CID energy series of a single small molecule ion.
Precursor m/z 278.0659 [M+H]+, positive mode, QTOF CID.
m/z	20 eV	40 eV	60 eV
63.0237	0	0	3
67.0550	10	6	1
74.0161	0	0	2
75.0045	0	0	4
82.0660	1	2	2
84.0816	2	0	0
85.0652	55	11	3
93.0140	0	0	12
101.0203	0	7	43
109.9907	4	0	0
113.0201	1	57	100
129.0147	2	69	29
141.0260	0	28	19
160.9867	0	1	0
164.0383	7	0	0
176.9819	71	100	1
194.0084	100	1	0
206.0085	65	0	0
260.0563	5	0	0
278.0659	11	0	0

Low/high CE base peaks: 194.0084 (C6H6F2NO2S+) / 113.0201 (C6H3F2+).
- Assigned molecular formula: C11H13F2NO3S
- Identify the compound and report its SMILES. O=S(=O)(NCC1CCCO1)c1c(F)cccc1F
